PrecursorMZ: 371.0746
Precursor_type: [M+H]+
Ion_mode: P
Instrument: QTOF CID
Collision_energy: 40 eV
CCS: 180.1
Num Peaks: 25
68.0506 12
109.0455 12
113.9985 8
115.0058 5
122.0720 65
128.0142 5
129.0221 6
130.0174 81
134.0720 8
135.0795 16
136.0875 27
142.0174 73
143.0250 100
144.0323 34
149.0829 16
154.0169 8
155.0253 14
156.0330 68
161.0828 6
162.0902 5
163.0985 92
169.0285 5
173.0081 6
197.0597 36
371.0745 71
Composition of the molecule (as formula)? C15H16ClFN4O2S
Putative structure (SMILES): c1cc(S(=O)(=O)N2CCN(c3ncncc3Cl)CC2)cc(F)c1C
